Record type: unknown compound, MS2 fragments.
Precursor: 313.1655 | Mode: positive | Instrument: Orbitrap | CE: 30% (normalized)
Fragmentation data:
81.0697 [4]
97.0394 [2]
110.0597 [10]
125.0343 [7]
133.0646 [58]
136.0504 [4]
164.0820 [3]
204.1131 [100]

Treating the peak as [M+H]+ leaves a neutral of 313.1655 - 1.0073 = 312.1582 Da.
There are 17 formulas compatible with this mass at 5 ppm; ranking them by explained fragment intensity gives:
C17H20N4O2 -1.3 ppm, 100%
C14H21FN4O3 -5.0 ppm, 100%
C10H17FN10O +3.7 ppm, 97%
C12H21ClN8 +1.5 ppm, 94%
Result: C17H20N4O2 (-1.3 ppm, RDBE 10). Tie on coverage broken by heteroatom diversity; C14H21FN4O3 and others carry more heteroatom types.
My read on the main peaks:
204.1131 C11H14N3O+, loss of C6H7NO
136.0504 C6H6N3O+, loss of C11H15NO
133.0646 C9H9O+, loss of C8H12N4O
110.0597 C6H8NO+, loss of C11H13N3O
81.0697 C6H9+, loss of C11H12N4O2
The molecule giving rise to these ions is Cc1cnccc1OCC1CCN(C(=O)c2cnccn2)CC1 (C17H20N4O2).
